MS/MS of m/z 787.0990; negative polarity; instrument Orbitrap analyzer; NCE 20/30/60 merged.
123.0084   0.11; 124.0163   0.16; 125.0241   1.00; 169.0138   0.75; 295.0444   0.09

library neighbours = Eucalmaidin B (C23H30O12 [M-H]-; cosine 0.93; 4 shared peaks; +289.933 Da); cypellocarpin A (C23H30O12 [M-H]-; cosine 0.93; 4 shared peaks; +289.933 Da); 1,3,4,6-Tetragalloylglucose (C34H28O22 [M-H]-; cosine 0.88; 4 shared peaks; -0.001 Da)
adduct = [M-H]-
neutral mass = 788.1072
formula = C34H28O22
fragments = 169.0138 C7H5O5-, 125.0241 C6H5O3-, 124.0163 C6H4O3-, 123.0084 C6H3O3-
rdbe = 21
np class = Shikimates and Phenylpropanoids; Phenolic acids (C6-C1); Gallotannins
smiles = O=C(OCC1OC(OC(=O)c2cc(O)c(O)c(O)c2)C(OC(=O)c2cc(O)c(O)c(O)c2)C(O)C1OC(=O)c1cc(O)c(O)c(O)c1)c1cc(O)c(O)c(O)c1
name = 1,2,4,6-tetragalloylglucose
reported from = Punica granatum, Phyllanthus niruri and 1 more
